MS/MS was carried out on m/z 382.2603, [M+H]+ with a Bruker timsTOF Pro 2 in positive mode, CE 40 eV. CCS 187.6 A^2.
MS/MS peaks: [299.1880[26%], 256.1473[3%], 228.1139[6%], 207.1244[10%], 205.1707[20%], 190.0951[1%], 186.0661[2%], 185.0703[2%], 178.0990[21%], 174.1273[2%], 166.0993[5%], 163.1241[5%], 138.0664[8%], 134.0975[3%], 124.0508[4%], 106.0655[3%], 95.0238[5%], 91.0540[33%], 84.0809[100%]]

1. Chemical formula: C22H31N5O
2. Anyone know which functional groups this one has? amide; secondary amine; tertiary amine; benzene ring; piperidine; pyrazole
3. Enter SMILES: CC1CCN(C(=O)c2ccn(C3CCCNC3)n2)CCN1Cc1ccccc1
4. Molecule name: 4-benzyl-5-methyl-1-[1-(piperidin-3-yl)-1H-pyrazole-3-carbonyl]-1,4-diazepane
